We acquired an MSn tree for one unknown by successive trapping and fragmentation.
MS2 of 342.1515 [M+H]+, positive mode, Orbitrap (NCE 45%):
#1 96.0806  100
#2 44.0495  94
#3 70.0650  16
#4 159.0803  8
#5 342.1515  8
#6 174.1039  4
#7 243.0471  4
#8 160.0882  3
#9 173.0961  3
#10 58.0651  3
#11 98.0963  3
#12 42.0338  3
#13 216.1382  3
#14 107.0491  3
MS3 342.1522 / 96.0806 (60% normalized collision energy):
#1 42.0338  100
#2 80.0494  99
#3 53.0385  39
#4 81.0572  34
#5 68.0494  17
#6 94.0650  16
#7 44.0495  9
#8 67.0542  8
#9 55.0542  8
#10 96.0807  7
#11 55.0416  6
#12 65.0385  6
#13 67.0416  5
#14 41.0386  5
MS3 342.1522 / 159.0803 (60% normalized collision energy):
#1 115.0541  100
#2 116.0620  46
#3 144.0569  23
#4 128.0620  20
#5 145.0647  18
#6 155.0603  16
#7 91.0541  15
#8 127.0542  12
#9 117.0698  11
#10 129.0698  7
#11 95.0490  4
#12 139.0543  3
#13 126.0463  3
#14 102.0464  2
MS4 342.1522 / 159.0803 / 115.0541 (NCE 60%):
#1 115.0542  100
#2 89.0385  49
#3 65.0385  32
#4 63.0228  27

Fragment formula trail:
C20H24NO2S+, minus C14H14O2S gives C6H10N+
C20H24NO2S+, minus C9H13NOS gives C11H11O+, minus C2H4O gives C9H7+
formula	C20H23NO2S
smiles	COc1ccc2c(c1)C(C1CCN(C)CC1)Oc1ccccc1S2
